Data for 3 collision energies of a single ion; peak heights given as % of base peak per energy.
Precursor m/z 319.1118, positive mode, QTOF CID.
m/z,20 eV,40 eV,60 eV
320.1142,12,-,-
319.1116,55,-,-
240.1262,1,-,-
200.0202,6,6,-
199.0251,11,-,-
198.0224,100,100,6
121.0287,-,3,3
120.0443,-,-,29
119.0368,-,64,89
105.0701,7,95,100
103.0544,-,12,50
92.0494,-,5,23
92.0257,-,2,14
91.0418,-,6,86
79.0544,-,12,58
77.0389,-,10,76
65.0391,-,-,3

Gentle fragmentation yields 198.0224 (C8H8NO3S+) as the main ion, while stronger fragmentation makes 105.0701 (C8H9+) the main ion.
Adduct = [M+H]+
Fragments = 198.0224 C8H8NO3S+; 120.0443 C7H6NO+; 119.0368 C7H5NO+; 105.0701 C8H9+; 103.0544 C8H7+; 92.0494 C6H6N+; 91.0418 C6H5N+; 79.0544 C6H7+
Formula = C16H18N2O3S
Smiles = c1cc(NS(C)(=O)=O)ccc1C(=O)NCCc1ccccc1
